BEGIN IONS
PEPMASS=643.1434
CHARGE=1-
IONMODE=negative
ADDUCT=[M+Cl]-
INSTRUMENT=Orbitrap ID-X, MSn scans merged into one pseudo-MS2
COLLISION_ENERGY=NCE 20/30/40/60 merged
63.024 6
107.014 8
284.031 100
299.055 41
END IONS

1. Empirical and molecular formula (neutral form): C28H32O15
2. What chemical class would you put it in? Flavonoid glycosides
3. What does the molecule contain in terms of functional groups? phenol, alcohol, methoxy, glycoside, benzene ring
4. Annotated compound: 7-O-[alpha-L-rhamnosyl-(1->2)-beta-D-glucosyl]chrysoeriol
5. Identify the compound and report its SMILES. COc1cc(-c2cc(=O)c3c(O)cc(OC4OC(CO)C(O)C(O)C4OC4OC(C)C(O)C(O)C4O)cc3o2)ccc1O
6. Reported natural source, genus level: Morinda
